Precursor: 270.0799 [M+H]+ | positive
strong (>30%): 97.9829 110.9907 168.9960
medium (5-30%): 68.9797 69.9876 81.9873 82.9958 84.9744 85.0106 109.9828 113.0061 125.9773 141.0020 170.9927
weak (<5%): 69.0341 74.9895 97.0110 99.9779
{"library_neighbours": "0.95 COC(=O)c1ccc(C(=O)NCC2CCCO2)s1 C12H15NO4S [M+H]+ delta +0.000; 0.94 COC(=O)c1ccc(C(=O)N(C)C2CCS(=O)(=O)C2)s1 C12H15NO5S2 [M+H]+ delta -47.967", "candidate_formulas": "C12H15NO4S (+1.7 ppm), C10H12FN5OS (-7.6 ppm), C11H18Cl2FNO (-8.6 ppm), C16H7N5 (+9.2 ppm); 23 CHNOPSFCl formulas within 10 ppm", "formula": "C12H15NO4S", "smiles": "c1cc(C(=O)NC2CCOC2C)sc1C(=O)OC", "instrument": "Bruker timsTOF Pro 2", "collision_energy": "60 eV", "ccs": "158.3"}
